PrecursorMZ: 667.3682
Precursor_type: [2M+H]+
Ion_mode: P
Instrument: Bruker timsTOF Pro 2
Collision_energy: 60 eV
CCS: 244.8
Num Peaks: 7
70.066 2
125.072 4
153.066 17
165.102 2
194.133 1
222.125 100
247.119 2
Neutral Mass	333.1801
Formula	C16H23N5O3
Fragments	222.125 C11H16N3O2+, 153.066 C7H9N2O2+, 125.072 C6H9N2O+
Smiles	CC(C)c1nc(C2CCCN2Cc2cc(=O)n(C)c(=O)n2C)no1
